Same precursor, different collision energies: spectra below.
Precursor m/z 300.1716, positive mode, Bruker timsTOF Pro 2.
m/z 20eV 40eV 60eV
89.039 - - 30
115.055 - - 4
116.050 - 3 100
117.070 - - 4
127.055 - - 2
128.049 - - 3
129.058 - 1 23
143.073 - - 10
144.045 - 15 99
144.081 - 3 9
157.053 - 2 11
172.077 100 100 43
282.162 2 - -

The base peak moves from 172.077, C11H10NO+, at the lowest energy to 116.050, C8H6N+, at the highest.
ADDUCT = [M+H]+
FRAGMENTS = 172.077 C11H10NO+; 157.053 C10H7NO+; 144.045 C9H6NO+; 143.073 C10H9N+; 129.058 C9H7N+; 116.050 C8H6N+
FORMULA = C17H21N3O2
SMILES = CCn1cc(C(=O)NCC2CCCC(=O)N2)c2ccccc21
